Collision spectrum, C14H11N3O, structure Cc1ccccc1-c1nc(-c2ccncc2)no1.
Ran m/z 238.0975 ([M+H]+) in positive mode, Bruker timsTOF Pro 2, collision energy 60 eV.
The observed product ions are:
Major, > 30 %: 79.0422 105.0452 121.0403. Moderate, 5–30 %: 78.0344. Minor, ≤ 5 %: 91.0547 92.0372 93.0455.
CCS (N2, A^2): 157.9
